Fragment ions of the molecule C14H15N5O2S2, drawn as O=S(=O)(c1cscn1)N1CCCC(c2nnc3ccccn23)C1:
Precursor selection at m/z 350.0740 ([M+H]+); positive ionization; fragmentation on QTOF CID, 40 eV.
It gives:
<moz>82.066 120.055 121.063 146.072 147.085 158.073 159.080 160.088 172.088 186.105 201.115 350.075</moz>
<rel>0.13 0.34 0.27 0.56 0.16 0.15 0.13 0.24 0.50 0.47 0.13 1.00</rel>
<ann>"C5H8N+" "C6H6N3+" "" "C8H8N3+" "" "" "" "C9H10N3+" "C10H10N3+" "" "C11H13N4+" "C14H16N5O2S2+"</ann>
